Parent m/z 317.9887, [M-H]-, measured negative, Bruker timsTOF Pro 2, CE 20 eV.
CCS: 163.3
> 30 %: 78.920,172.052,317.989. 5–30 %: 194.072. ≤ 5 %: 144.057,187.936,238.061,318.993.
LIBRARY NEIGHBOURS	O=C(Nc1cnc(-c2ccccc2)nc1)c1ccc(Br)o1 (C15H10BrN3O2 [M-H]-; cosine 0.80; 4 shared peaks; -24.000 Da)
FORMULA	C13H10BrN3O2
RDBE	10
SMILES	O=C(NCc1nc2ccccc2[nH]1)c1ccoc1Br
